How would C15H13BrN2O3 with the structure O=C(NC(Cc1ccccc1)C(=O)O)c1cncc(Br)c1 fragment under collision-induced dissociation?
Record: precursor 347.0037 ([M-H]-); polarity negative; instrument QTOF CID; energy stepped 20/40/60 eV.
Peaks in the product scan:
78.919 | 100.0; 116.050 | 2.3; 155.946 | 28.7; 223.088 | 33.4; 303.014 | 78.5; 347.004 | 53.8
Collision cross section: 172.2
